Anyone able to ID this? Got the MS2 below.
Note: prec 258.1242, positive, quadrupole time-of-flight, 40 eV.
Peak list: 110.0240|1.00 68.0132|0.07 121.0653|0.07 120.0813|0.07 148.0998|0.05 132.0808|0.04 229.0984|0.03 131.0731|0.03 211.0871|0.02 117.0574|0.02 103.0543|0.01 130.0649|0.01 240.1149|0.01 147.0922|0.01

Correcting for [M+H]+, the parent compound comes out at 258.1242 - 1.0073 = 257.1169 Da.
Candidates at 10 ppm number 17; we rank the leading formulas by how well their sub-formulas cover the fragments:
C14H15N3O2 +1.9 ppm, 100%
C11H16FN3O3 -2.5 ppm, 99%
C12H20NO3P -4.5 ppm, 94%
C6H17ClFN7O +0.8 ppm, 91%
C13H20ClNO2 -5.2 ppm, 87%
The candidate C14H15N3O2 wins on explained fragment intensity; error +1.9 ppm, RDBE 9.
What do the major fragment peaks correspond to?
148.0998 C9H12N2+, loss of C5H4NO2
132.0808 C9H10N+, loss of C5H6N2O2
120.0813 C8H10N+, loss of C6H6N2O2
110.0240 C5H4NO2+, loss of C9H12N2
68.0132 C3H2NO+, loss of C11H14N2O
Candidate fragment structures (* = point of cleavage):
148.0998 *Nc1ccc2c(c1)CNCC2
132.0808 *c1ccc2c(c1)CNCC2
110.0240 *C(=O)c1ncoc1C
68.0132 *c1ncoc1*
Identified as c1(C(=O)Nc2ccc3c(c2)CNCC3)ncoc1C (molecular formula C14H15N3O2).
